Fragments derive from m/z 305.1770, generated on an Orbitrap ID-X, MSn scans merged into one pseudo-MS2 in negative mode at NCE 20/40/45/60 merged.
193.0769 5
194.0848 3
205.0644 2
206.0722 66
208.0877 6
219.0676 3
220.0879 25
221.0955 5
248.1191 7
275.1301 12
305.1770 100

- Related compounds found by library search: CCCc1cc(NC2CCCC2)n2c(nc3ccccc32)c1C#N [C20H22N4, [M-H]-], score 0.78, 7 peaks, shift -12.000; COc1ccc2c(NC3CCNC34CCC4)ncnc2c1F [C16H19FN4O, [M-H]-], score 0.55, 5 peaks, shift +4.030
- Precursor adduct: [M-H]-
- What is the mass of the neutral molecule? 306.1844
- Provide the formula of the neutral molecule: C19H22N4
- Elemental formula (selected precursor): C19H21N4-
- Resolved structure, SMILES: CCCc1cc(NC(C)CC)n2c(nc3ccccc32)c1C#N
